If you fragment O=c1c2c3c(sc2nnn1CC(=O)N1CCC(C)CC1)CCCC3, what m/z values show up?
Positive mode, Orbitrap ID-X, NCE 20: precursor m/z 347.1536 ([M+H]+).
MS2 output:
98.0963   71 C6H12N+
112.1119   80 C7H14N+
126.0912   51 C7H12NO+
140.1069   48 C8H14NO+
141.1147   100 C8H15NO+
165.0368   82
192.0478   39
347.1532   77 C17H23N4O2S+
